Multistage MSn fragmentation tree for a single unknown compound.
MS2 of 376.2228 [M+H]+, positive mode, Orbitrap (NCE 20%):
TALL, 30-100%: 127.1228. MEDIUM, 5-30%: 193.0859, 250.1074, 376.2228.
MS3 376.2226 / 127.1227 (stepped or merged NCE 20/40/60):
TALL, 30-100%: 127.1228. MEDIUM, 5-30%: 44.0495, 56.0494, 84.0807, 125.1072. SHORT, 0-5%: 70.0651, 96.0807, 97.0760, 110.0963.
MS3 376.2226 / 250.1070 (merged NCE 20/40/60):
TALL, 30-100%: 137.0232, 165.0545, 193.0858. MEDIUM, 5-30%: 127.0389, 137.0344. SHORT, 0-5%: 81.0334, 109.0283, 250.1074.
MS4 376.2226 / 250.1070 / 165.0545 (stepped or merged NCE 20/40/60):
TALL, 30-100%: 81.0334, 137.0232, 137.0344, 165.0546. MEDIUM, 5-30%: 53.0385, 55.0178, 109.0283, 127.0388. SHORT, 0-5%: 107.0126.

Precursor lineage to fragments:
C20H30N3O4+, minus C13H15NO4 gives C7H15N2+
C20H30N3O4+, minus C7H14N2 gives C13H16NO4+, minus C4H7NO gives C9H9O3+
formula: C20H29N3O4
smiles: CCOc1ccc(C(=O)NCC(=O)N2CCN3CCCC3C2)cc1OCC
